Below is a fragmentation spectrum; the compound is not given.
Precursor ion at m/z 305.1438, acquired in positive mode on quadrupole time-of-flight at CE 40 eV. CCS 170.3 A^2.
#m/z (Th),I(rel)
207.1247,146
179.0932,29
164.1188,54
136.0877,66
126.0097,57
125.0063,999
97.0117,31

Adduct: [M+H]+
Formula: C15H20N4OS
Smiles: CCn1cnnc1C1CCN(C(=O)c2ccc(C)s2)CC1
Name: 4-(4-ethyl-4H-1,2,4-triazol-3-yl)-1-(5-methylthiophene-2-carbonyl)piperidine
